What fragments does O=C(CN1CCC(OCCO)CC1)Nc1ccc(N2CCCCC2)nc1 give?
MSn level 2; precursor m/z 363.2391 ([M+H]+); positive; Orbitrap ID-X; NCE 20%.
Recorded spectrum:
363.2384;100 301.2025;11 158.1174;37 96.0807;5
